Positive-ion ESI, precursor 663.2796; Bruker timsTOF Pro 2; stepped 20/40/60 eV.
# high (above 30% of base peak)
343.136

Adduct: [2M+Na]+
Neutral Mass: 320.1460
Formula: C13H19F3N4O2
Precursor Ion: C26H38F6N8NaO4+
Rdbe: 5
